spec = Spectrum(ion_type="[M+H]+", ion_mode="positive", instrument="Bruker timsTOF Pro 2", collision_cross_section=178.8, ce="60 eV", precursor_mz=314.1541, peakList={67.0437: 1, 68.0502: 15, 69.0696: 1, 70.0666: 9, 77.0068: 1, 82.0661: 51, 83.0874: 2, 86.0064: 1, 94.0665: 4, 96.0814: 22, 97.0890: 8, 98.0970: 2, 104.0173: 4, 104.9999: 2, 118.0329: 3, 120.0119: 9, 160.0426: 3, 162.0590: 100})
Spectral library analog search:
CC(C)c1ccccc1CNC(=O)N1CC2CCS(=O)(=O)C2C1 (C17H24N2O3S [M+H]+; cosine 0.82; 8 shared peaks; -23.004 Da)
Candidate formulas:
C11H24FN3O4S (-1.1 ppm), C14H23N3O3S (+2.6 ppm), C10H23N3O8 (-5.4 ppm), C15H16FN7 (+5.4 ppm); 32 CHNOPSFCl formulas within 10 ppm
Which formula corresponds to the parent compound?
C14H23N3O3S
Fragment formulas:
162.0590 C6H12NO2S+; 96.0814 C6H10N+; 82.0661 C5H8N+
Loss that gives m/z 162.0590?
C8H12N2O
What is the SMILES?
CC1CN(Cc2noc(C3CCCCC3)n2)CCS1(=O)=O
Identify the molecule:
4-[(5-cyclohexyl-1,2,4-oxadiazol-3-yl)methyl]-2-methyl-1lambda6-thiomorpholine-1,1-dione
